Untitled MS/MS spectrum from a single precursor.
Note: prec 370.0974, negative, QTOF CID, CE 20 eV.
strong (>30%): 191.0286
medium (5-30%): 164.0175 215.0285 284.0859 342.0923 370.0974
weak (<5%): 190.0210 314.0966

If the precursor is [M-H]-, then M = 370.0974 + 1.0073 = 371.1047 Da.
Mass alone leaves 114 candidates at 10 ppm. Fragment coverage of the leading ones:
C17H17N5O3S -1.4 ppm, 100%
C14H15F2N5O5 +1.5 ppm, 100%
C11H16F3N5O6 -1.6 ppm, 100%
C15H11F2N9O -2.1 ppm, 100%
Equally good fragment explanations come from C17H17N5O3S and C14H15F2N5O5. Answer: C17H17N5O3S, with -1.4 ppm error and RDBE 12.
Can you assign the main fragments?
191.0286 C9H7N2OS-, loss of C8H9N3O2
190.0210 C7H4N5S-, loss of C10H12O3
Identification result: N-[4-(3-hydroxyphenyl)-1,3-thiazol-2-yl]-1-[(3-methyloxetan-3-yl)methyl]-1H-1,2,3-triazole-4-carboxamide (C17H17N5O3S) with SMILES CC1(Cn2cc(C(=O)Nc3nc(-c4cccc(O)c4)cs3)nn2)COC1.
